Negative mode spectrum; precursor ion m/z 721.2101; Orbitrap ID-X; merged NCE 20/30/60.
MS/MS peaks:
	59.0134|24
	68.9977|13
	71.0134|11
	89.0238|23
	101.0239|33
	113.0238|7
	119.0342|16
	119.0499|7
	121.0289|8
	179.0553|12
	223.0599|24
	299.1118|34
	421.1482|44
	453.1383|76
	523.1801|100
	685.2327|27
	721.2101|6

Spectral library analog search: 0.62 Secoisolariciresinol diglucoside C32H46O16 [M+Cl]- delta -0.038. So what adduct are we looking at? [M+Cl]-. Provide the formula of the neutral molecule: C31H42O17. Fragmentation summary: 685.2327 C31H41O17-, 299.1118 C14H19O7-, 223.0599 C11H11O5-, 119.0342 C4H7O4-, 101.0239 C4H5O3-, 89.0238 C3H5O3-, 68.9977 C3HO2-, 59.0134 C2H3O2-. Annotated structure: CC=C1C(OC2OC(CO)C(O)C(O)C2O)OC=C(C(=O)OC)C1CC(=O)OCC1OC(OCCc2ccc(O)cc2)C(O)C(O)C1O. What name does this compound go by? Nuezhenide. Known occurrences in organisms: Ligustrum lucidum, Ligustrum japonicum and 6 more.
